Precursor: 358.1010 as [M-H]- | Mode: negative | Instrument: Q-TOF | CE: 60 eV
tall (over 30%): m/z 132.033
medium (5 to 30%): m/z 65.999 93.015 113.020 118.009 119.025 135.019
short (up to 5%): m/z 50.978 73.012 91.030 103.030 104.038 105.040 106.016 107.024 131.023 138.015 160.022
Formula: C18H15F2N3O3
Smiles: C(=O)(Nc1ccc(OC(C)C)nc1)c1cc(-c2c(F)cccc2F)no1
